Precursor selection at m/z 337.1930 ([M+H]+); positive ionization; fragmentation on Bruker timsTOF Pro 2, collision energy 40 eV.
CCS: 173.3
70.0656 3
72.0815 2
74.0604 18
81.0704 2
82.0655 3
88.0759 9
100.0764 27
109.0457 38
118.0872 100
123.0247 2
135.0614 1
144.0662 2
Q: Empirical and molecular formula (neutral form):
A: C18H25FN2O3
Q: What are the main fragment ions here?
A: 118.0872 C5H12NO2+, 109.0457 C7H6F+, 100.0764 C5H10NO+
Q: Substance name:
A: N-{[1-(4-fluorophenyl)cyclopentyl]methyl}-2-(hydroxymethyl)morpholine-4-carboxamide
Q: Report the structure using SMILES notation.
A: O=C(NCC1(c2ccc(F)cc2)CCCC1)N1CCOC(CO)C1
